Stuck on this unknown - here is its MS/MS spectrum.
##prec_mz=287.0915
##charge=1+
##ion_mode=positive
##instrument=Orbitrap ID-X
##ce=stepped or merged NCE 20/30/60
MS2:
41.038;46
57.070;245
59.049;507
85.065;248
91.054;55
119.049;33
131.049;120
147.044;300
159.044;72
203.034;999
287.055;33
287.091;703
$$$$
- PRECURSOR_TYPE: [M+H]+
- Which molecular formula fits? C16H14O5
- Structure, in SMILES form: O=c1ccc2c(OCC3OC3(C)C)c3ccoc3cc2o1
- Proposed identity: (+)-Oxypeucedanin
- Source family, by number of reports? Apiaceae
